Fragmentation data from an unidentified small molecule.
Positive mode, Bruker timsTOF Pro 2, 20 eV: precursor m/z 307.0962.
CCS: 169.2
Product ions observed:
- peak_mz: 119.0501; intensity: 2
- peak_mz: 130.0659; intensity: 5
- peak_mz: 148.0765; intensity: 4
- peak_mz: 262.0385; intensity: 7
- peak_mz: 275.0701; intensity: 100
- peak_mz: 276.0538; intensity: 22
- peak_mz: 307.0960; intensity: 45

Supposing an [M+H]+ ion, M works out to 307.0962 - 1.0073 = 306.0889 Da.
Formula: C14H15ClN4O2, +1.9 ppm, RDBE 9 (one of 66 candidates at 10 ppm).
Annotated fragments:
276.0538 C13H11ClN3O2+, loss of methylamine (CH5N)
275.0701 C13H12ClN4O+, loss of methanol (CH4O)
262.0385 C12H9ClN3O2+, loss of C2H7N
148.0765 C9H10NO+, loss of C5H6ClN3O
130.0659 C9H8N+, loss of C5H8ClN3O2
Proposed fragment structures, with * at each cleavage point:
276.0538 *C(=O)c1cccc(CNc2nc(OC)ncc2Cl)c1
275.0701 *c1ncc(Cl)c(NCc2cccc(C(=O)NC)c2)n1
262.0385 *Oc1ncc(Cl)c(NCc2cccc(C(*)=O)c2)n1
148.0765 *Cc1cccc(C(=O)NC)c1
The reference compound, c1ccc(C(=O)NC)cc1CNc1nc(OC)ncc1Cl, has the formula C14H15ClN4O2.
Isomers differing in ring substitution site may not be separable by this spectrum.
